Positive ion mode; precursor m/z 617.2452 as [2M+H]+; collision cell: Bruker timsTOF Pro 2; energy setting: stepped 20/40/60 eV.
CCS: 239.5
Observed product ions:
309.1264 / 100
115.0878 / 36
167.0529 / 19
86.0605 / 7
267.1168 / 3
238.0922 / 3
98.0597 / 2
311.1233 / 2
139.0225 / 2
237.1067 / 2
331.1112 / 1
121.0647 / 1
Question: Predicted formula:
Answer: C15H20N2O3S
Question: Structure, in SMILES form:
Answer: COc1ccc(SC(C)C(=O)N2CCNC(=O)CC2)cc1
